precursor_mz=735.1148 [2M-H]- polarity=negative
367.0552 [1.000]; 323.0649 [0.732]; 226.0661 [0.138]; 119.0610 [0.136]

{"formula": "C14H16N4O4S2", "smiles": "c1ccnc(N2CCN(S(=O)(=O)c3csc(C)n3)CC2)c1C(=O)O", "name": "2-{4-[(2-methyl-1,3-thiazol-4-yl)sulfonyl]piperazin-1-yl}pyridine-3-carboxylic acid", "instrument": "Bruker timsTOF Pro 2", "collision_energy": "20/40/60 eV combined", "ccs": "239.4"}
